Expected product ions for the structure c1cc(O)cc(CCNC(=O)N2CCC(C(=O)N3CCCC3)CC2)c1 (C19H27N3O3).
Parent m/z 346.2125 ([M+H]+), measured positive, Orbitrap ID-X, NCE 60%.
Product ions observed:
55.054 ... 36 = C4H7+ / 67.054 ... 8 = C5H7+ / 70.065 ... 6 = C4H8N+ / 72.081 ... 29 = C4H10N+ / 84.081 ... 10 = C5H10N+ / 98.060 ... 90 = C5H8NO+ / 110.060 ... 4 = C6H8NO+ / 112.076 ... 14 = C6H10NO+ / 138.128 ... 2 = C9H16N+ / 166.123 ... 100 = C10H16NO+ / 209.128 ... 10 = C11H17N2O2+
